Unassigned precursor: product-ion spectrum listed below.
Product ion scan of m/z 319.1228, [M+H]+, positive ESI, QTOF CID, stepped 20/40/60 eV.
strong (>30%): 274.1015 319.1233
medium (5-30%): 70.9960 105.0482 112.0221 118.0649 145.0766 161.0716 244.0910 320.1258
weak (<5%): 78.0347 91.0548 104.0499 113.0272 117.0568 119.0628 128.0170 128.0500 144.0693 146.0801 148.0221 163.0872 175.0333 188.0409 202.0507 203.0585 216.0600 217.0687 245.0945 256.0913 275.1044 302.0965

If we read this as [M+H]+, the neutral should be 319.1228 - 1.0073 = 318.1155 Da.
Of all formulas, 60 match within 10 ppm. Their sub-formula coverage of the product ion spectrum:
C15H18N4O2S +1.5 ppm, 85%
C12H19FN4O3S -2.1 ppm, 82%
C13H23N2O3PS -3.7 ppm, 82%
C12H16F2N4O4 +4.9 ppm, 65%
Final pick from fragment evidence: C15H18N4O2S, at +1.5 ppm, RDBE 9.
Interpretation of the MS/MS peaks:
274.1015 C14H16N3OS+, loss of formamide (or NH3 + CO) (CH3NO)
244.0910 C13H14N3S+, loss of C2H5NO2
161.0716 C9H9N2O+, loss of C6H10N2OS
145.0766 C9H9N2+, loss of C6H10N2O2S
112.0221 C5H6NS+, loss of C10H13N3O2
Fragment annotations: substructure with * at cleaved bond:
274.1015 *c1cc(N2CCC(OCc3csc(C)n3)C2)ccn1
161.0716 *OC1CCN(c2ccnc(*)c2)C1
145.0766 *c1cc(N2CCC(*)C2)ccn1
112.0221 *Cc1csc(C)n1
Compound: 4-{3-[(2-methyl-1,3-thiazol-4-yl)methoxy]pyrrolidin-1-yl}pyridine-2-carboxamide. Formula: C15H18N4O2S. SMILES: Cc1nc(COC2CCN(c3ccnc(C(N)=O)c3)C2)cs1.
